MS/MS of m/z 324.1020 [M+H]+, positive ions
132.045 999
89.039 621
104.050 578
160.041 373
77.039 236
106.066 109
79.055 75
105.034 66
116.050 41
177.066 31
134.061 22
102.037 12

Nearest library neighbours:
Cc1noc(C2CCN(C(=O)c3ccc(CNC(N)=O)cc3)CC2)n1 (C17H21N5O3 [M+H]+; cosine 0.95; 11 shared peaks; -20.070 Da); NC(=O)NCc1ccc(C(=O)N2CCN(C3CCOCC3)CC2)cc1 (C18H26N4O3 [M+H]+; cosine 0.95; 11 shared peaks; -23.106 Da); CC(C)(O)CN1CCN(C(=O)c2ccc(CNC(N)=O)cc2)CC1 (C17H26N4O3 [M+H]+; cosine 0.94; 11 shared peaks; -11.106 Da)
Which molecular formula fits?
C14H17N3O4S
Determine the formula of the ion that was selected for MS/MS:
C14H18N3O4S+
Elucidated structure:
NC(=O)NCc1ccc(C(=O)NC2(C(=O)O)CCSC2)cc1
Instrument:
Bruker timsTOF Pro 2
Collision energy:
60 eV
CCS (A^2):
178.1
